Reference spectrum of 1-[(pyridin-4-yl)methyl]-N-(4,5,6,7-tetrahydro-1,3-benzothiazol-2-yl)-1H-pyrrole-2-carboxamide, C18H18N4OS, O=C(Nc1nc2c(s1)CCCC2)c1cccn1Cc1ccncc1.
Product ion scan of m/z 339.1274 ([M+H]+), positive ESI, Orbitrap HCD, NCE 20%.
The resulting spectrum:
dominant (above 30% of base peak): 185.071 [C11H9N2O+]; 339.127 [C18H19N4OS+]; 181.043 [C8H9N2OS+]
intermediate (5-30%): 159.092 [C10H11N2+]; 155.064 [C7H11N2S+]
